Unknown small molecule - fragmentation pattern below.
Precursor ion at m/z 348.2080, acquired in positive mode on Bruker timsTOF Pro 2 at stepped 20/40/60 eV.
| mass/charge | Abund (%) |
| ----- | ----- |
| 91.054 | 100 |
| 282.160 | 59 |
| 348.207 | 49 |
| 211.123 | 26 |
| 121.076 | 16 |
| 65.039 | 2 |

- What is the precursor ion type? [M+H]+
- MolecularFormula: C22H25N3O
- Any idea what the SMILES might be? O=C(NC1CCCc2c1cnn2Cc1ccccc1)C1CC2C=CC1C2
